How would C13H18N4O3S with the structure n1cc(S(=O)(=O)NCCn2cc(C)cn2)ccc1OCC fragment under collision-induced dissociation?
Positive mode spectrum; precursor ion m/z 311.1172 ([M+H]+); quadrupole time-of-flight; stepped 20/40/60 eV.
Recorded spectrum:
m/z 311.118 | 100 C13H19N4O3S+; 77.040 | 35; 188.049 | 34 C6H10N3O2S+; 107.037 | 28; 186.023 | 28 C7H8NO3S+; 229.065 | 26 C9H13N2O3S+; 122.062 | 19; 124.079 | 18; 123.079 | 17; 95.061 | 11 C5H7N2+; 94.029 | 11 C5H4NO+; 83.061 | 10 C4H7N2+; 78.037 | 6; 201.034 | 5 C7H9N2O3S+; 79.055 | 5; 283.086 | 4 C11H15N4O3S+; 268.076 | 4; 141.996 | 4 C5H4NO2S+; 96.045 | 4 C5H6NO+.
